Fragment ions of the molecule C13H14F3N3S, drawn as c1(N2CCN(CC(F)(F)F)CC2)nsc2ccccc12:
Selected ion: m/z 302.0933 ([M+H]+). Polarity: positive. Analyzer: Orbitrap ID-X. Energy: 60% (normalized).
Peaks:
+++ [30-100%] | 106.046 177.048
++ [5-30%] | 42.034 56.049 62.018 109.010 126.052 134.006 136.021 150.037 203.064
